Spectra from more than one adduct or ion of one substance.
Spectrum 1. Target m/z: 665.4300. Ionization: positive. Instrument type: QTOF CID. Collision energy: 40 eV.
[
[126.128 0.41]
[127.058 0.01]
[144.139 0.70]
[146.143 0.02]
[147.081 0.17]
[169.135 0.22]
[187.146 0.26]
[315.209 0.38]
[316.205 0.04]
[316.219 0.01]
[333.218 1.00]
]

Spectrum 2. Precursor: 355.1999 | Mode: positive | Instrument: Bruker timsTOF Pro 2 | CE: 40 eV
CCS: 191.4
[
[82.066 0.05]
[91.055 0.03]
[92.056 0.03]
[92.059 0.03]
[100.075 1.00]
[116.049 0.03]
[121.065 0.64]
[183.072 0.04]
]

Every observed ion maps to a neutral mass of 332.2114 from 665.4300 as [2M+H]+; 332.2107 from 355.1999 as [M+Na]+.
- Based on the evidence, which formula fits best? C19H28N2O3
- Assign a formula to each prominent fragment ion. from the [M+Na]+ precursor, 121.065 C8H9O+; 116.049 C8H6N+; 100.075 C5H10NO+; 82.066 C5H8N+
- Output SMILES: COc1cccc2c1CCC2NC(=O)N1CC(C)(C)OC(C)(C)C1
